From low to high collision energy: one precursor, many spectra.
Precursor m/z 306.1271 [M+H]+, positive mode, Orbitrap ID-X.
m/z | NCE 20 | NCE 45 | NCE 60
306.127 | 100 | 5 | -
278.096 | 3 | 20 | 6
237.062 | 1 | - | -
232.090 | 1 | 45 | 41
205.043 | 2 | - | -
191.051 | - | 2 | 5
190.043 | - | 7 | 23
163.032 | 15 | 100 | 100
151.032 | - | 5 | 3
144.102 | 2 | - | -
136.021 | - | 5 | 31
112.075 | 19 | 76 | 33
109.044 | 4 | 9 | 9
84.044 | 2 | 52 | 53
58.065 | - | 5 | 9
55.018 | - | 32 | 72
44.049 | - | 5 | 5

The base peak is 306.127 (C15H20N3O2S+) when the collision energy is low and 163.032 (C8H7N2S+) when it is high.
Q: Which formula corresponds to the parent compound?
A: C15H19N3O2S
Q: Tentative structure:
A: COCCCNC(=O)C1CN(c2nc3ccccc3s2)C1
